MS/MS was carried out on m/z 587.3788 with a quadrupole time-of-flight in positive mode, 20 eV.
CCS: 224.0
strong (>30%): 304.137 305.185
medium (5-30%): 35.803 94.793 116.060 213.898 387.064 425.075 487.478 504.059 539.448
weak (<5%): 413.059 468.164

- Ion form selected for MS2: [2M+Na]+
- What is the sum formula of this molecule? C15H26N2O3
- Which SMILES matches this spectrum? CC1(C)CCCC1(O)CNC(=O)CC1CCCC(=O)N1
- What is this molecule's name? N-[(1-hydroxy-2,2-dimethylcyclopentyl)methyl]-2-(6-oxopiperidin-2-yl)acetamide
